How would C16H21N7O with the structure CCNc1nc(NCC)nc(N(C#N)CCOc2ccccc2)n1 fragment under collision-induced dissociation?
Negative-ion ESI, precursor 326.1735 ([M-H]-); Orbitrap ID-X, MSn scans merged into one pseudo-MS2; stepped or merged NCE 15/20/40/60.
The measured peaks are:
66.0097   100
93.0343   44
232.1317   27
65.0395   4
69.0457   2
